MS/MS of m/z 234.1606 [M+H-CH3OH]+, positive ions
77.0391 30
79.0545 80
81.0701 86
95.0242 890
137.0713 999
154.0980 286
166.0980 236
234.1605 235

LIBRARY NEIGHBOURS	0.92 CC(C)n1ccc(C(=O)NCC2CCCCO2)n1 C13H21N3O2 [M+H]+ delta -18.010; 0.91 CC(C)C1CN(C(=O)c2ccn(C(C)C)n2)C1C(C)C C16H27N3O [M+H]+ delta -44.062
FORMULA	C14H23N3O2
FRAGMENTS	166.0980 C8H12N3O+, 154.0980 C7H12N3O+, 137.0713 C7H9N2O+, 95.0242 C4H3N2O+, 81.0701 C6H9+
SMILES	COC1(CCNC(=O)c2ccn(C(C)C)n2)CCC1
NAME	N-[2-(1-methoxycyclobutyl)ethyl]-1-(propan-2-yl)-1H-pyrazole-3-carboxamide
INSTRUMENT	Bruker timsTOF Pro 2
COLLISION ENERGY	20/40/60 eV combined
CCS	156.1
